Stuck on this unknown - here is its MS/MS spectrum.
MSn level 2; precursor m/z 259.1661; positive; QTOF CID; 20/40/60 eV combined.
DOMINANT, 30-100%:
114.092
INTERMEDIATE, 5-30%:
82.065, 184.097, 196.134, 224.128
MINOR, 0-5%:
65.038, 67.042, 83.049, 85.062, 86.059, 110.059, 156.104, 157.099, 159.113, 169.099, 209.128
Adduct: [M+H]+. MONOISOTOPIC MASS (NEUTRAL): 258.1580. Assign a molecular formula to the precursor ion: C12H23N2O4+. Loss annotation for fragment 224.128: H5NO. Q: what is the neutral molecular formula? C12H22N2O4. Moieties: amide, alcohol, methoxy, pyrrolidine. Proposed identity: 1-(3-hydroxy-3-methylbutanoyl)-2-(methoxymethyl)pyrrolidine-2-carboxamide. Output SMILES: COCC1(C(N)=O)CCCN1C(=O)CC(C)(C)O.
